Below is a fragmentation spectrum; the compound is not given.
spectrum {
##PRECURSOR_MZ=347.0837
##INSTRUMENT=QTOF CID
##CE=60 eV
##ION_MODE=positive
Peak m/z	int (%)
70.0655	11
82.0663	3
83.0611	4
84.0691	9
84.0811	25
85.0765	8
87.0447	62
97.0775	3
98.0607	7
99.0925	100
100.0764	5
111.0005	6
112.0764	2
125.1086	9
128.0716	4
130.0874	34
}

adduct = [M+H]+
formula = C14H19ClN2O4S
smiles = O=C(O)CCCN1CCN(S(=O)(=O)c2ccc(Cl)cc2)CC1
